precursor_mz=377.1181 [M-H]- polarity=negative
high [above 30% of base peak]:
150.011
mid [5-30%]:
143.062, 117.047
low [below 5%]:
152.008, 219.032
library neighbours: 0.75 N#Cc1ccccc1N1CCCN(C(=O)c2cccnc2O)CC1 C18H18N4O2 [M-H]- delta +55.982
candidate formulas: C16H16F2N6O3 (+0.5 ppm), C21H19ClN4O (+1.7 ppm), C13H23ClN6O3S (+3.4 ppm), C11H25ClFN4O5P (+4.9 ppm); 132 CHNOPSFCl formulas within 10 ppm
formula: C21H19ClN4O
rdbe: 14
smiles: N#Cc1ccccc1N1CCCN(C(=O)c2cc3cc(Cl)ccc3[nH]2)CC1
instrument: Bruker timsTOF Pro 2
collision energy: 40 eV
ccs: 190.4
